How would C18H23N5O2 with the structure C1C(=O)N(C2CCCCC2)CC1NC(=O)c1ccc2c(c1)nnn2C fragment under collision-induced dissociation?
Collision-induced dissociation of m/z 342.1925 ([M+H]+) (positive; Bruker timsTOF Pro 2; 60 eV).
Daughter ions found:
[77.0388,9]  [79.0536,3]  [83.0862,8]  [84.0447,100]
[104.0500,19]  [106.0654,7]  [117.0214,6]  [132.0450,14]
[132.0565,4]  [134.0716,3]  [160.0508,2]  [166.1228,4]
[177.0777,27]
